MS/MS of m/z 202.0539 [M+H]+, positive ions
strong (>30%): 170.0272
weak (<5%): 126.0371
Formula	C8H11NO3S
Fragments	170.0272 C7H8NO2S+
Neutral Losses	CH4O (methanol) to 170.0272
Smiles	OC(=O)c1sc(C(C)OC)nc1C
Name	2-(1-methoxyethyl)-4-methyl-1,3-thiazole-5-carboxylic acid
Instrument	Orbitrap ID-X
Collision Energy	NCE 20%
